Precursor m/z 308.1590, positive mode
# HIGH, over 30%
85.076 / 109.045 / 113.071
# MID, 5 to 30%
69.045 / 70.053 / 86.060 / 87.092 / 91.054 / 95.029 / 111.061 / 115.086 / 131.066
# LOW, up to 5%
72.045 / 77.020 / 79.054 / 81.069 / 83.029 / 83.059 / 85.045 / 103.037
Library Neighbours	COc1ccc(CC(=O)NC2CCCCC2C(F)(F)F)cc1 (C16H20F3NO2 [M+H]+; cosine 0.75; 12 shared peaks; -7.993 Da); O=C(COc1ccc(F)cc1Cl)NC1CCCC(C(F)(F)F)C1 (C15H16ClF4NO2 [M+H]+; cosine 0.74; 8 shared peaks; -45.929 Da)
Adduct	[M+H]+
Candidate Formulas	C10H22ClN7O2 (-2.0 ppm), C13H20F3N3O2 (+3.1 ppm), C18H23ClFN (+4.6 ppm), C15H27ClFNS (-6.4 ppm); 20 CHNOPSFCl formulas within 10 ppm
Formula	C13H20F3N3O2
Fragments	113.071 C5H9N2O+, 111.061 C7H8F+, 109.045 C7H6F+, 86.060 C4H8NO+, 85.076 C4H9N2+
Rdbe	4
Name	N-(1-cyclopentyl-2,2,2-trifluoroethyl)-4-methyl-3-oxopiperazine-1-carboxamide
Smiles	CN1CCN(C(=O)NC(C2CCCC2)C(F)(F)F)CC1=O
Instrument	Bruker timsTOF Pro 2
Collision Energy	60 eV
Ccs	169.0
